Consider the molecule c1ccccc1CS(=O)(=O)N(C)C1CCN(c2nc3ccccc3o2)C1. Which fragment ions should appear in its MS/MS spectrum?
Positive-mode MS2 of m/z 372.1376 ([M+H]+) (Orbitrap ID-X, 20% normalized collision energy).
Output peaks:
372.1376 100 C19H22N3O3S+; 308.1759 53; 280.1444 3; 217.1211 3; 216.1132 8 C12H14N3O+; 91.0541 42 C7H7+
